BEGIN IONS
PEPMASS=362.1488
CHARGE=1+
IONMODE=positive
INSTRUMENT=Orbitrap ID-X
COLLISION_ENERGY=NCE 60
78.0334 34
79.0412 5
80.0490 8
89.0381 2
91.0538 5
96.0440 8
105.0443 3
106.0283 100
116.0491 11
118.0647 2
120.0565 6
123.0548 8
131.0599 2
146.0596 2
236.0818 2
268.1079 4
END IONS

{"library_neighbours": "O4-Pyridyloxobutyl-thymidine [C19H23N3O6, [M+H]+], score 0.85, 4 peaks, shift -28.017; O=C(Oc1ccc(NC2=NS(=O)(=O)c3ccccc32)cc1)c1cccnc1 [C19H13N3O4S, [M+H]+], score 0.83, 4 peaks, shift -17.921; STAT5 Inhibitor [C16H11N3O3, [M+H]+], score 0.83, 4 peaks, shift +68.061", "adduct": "[M+H]+", "formula": "C21H19N3O3", "fragments": "123.0548 C6H7N2O+; 116.0491 C8H6N+; 106.0283 C6H4NO+; 80.0490 C5H6N+; 78.0334 C5H4N+", "smiles": "COc1ccc(C=NNC(=O)c2cccnc2)cc1COc1ccccc1"}
